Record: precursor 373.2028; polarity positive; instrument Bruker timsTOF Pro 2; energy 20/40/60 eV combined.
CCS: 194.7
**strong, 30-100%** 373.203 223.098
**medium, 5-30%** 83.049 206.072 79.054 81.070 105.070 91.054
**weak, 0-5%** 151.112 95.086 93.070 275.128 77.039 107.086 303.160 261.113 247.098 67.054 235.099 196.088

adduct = [M+H]+
neutral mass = 372.1950
precursor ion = C23H25N4O+
fragments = 223.098 C13H11N4+, 206.072 C13H8N3+, 83.049 C5H7O+
diagnostic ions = 77.039 = phenyl
formula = C23H24N4O
rdbe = 14
groups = benzene ring, pyridine, pyrimidine
name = N-{4-oxaspiro[bicyclo[3.2.0]heptane-6,1'-cyclopentan]-7-yl}-2-(pyridin-3-yl)quinazolin-4-amine
smiles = c1cncc(-c2nc(NC3C4CCOC4C34CCCC4)c3ccccc3n2)c1
